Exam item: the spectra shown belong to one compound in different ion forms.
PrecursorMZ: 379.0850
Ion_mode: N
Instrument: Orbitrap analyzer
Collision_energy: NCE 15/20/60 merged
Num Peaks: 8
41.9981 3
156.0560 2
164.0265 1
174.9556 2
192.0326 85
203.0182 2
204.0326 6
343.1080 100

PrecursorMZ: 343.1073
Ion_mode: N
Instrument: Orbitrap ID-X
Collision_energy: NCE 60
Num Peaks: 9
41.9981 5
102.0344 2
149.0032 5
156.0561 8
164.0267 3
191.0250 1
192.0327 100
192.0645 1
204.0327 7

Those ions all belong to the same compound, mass 344.1156 from 379.0850 as [M+Cl]-; 344.1146 from 343.1073 as [M-H]-.
{"formula": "C16H17ClN6O", "fragments": "from the [M+Cl]- precursor, 343.1080 C16H16ClN6O-; 204.0326 C10H7ClN3-; 192.0326 C9H7ClN3-", "smiles": "Cc1nn(C)cc1C(=O)NCCc1nc(-c2ccc(Cl)cc2)n[nH]1"}
